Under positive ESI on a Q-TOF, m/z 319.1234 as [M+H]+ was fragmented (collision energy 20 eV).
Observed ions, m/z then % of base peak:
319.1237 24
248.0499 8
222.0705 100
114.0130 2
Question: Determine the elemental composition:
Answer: C15H18N4O2S
Question: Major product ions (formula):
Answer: 248.0499 C11H10N3O2S+, 222.0705 C10H12N3OS+
Question: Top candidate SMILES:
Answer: C1CC1CNC(=O)Nc1nnc(Cc2cccc(OC)c2)s1
